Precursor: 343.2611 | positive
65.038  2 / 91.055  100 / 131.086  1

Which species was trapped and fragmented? [M+H]+. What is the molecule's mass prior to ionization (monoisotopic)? 342.2532. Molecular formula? C19H30N6. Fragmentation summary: 91.055 C7H7+. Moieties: secondary amine; tertiary amine; benzene ring; piperidine. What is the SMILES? CC1CN(Cc2ccccc2)CC(C)C1NCc1nnnn1C(C)C. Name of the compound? 1-benzyl-3,5-dimethyl-N-{[1-(propan-2-yl)-1H-1,2,3,4-tetrazol-5-yl]methyl}piperidin-4-amine. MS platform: Bruker timsTOF Pro 2. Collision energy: 60 eV. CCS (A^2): 184.3.
